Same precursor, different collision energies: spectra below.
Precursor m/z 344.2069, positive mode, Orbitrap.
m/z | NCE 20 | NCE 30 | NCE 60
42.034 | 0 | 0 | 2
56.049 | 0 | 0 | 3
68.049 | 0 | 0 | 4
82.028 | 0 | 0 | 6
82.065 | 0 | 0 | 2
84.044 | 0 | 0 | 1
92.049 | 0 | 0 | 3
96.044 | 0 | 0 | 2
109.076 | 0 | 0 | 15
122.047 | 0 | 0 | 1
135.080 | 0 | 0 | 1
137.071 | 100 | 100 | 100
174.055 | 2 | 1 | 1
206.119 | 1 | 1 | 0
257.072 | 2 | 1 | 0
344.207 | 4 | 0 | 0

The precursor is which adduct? [M+H]+. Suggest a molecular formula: C18H25N5O2. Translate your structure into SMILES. C12CCN(C(=O)c3cn(C)nc3CC)C1(c1nnc(C(C)C)o1)CC2.
